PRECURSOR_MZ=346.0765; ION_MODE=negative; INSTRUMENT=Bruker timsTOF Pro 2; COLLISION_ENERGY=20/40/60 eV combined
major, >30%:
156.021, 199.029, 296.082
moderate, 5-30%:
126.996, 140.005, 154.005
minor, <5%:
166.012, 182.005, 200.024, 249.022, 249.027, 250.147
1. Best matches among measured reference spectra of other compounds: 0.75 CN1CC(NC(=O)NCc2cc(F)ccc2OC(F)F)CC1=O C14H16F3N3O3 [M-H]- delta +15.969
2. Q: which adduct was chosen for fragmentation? [M-H]-
3. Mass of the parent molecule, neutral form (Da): 347.0848
4. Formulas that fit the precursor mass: C14H18FNO6S (-0.3 ppm), C18H19ClNO2P (-1.2 ppm), C14H16ClF2N3O3 (-3.0 ppm), C12H17F4NO4S (+6.7 ppm), C10H14FN7O4S (+7.4 ppm); 82 CHNOPSFCl formulas within 10 ppm
5. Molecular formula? C14H16ClF2N3O3
6. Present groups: lactam; urea; benzene ring; aryl chloride
7. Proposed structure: CN1CC(NC(=O)NCc2cc(Cl)ccc2OC(F)F)CC1=O
